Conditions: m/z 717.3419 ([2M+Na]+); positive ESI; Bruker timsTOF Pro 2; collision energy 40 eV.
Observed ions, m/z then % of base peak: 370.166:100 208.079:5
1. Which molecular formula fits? C17H22FN5O2
